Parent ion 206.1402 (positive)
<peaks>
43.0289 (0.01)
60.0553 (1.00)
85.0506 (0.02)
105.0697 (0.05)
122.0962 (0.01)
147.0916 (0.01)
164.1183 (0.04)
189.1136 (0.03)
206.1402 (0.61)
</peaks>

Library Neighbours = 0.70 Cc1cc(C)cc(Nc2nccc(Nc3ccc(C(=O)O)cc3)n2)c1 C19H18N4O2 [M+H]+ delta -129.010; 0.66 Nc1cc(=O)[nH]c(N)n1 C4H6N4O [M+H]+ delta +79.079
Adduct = [M+H]+
Candidate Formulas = C10H15N5 (+0.9 ppm), C7H16FN5O (-4.7 ppm)
Formula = C10H15N5
Neutral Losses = H3N (ammonia) to 189.1136
Rdbe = 6
Class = Guanidines
Smiles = NC(N)=NC(N)=NCCc1ccccc1
Name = Phenformin
Instrument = Orbitrap ID-X
Collision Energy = 20% (normalized)
